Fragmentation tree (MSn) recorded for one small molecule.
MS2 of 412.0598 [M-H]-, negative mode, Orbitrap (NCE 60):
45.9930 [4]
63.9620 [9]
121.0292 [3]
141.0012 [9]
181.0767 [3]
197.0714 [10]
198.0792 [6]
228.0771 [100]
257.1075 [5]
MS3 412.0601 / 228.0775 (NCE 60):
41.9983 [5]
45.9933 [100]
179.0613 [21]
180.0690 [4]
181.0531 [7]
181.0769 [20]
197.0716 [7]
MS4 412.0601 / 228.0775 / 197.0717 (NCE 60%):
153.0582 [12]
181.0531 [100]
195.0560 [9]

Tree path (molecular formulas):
C19H14N3O6S-, minus C7H4O4S gives C12H10N3O2-, minus HNO gives C12H9N2O-
Q: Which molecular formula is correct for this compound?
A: C19H15N3O6S
Q: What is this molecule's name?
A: Alofanib
Q: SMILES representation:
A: Cc1cc([N+](=O)[O-])c(NS(=O)(=O)c2cccc(C(=O)O)c2)cc1-c1cccnc1
